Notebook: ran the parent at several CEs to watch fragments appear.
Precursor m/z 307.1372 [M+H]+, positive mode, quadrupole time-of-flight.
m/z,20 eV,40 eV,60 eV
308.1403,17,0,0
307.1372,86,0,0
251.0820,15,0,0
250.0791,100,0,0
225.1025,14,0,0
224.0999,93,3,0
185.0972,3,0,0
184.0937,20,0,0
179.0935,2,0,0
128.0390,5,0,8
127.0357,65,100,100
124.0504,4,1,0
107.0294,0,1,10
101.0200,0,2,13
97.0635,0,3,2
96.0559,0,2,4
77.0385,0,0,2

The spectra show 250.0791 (C12H10F2N3O+) as the strongest signal at low energy, with 127.0357 (C7H5F2+) taking its place at high energy.
1. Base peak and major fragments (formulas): 250.0791 C12H10F2N3O+; 224.0999 C11H12F2N3+; 127.0357 C7H5F2+; 107.0294 C7H4F+
2. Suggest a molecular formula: C15H16F2N4O
3. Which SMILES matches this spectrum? Cc1cnn(Cc2cc(F)ccc2F)c1NC(=O)NC1CC1
4. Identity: 3-cyclopropyl-1-{1-[(2,5-difluorophenyl)methyl]-4-methyl-1H-pyrazol-5-yl}urea
